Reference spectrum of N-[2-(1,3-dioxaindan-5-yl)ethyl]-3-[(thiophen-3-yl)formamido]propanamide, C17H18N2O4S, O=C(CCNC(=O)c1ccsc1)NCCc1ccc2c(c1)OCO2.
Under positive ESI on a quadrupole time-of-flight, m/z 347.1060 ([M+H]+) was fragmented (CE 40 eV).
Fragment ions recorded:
91.0546	29
110.9902	999
119.0498	57
140.0170	122
149.0602	353
182.0275	58
